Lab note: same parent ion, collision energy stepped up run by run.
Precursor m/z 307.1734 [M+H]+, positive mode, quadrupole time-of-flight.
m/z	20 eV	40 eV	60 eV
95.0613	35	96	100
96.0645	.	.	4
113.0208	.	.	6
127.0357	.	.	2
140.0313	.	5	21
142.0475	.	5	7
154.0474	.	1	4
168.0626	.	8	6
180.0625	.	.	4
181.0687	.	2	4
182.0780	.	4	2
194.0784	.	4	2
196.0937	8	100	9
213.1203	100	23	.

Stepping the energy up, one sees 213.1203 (C11H15F2N2+) lose its lead to 95.0613 (C5H7N2+).
Provide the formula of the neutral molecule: C16H20F2N4
Putative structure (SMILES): Cc1n[nH]cc1CNCC1CCN(c2ccc(F)c(F)c2)C1
